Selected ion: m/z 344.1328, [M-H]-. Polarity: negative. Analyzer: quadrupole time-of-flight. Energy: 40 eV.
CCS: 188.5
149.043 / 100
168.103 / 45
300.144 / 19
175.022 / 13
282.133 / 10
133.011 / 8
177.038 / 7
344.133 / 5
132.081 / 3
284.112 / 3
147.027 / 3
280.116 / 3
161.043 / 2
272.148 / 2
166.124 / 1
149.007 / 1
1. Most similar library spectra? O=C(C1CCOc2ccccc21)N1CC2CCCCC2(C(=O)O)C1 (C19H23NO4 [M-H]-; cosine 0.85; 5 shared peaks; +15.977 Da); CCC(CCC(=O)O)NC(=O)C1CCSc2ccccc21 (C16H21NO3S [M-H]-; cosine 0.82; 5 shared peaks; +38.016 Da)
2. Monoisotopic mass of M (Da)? 345.1399
3. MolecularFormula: C19H23NO3S
4. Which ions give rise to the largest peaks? 300.144 C18H22NOS-; 168.103 C9H14NO2-; 149.043 C9H9S-
5. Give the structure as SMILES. O=C(O)C1CCN(C(=O)C2CCSc3ccccc32)C2CCCC12
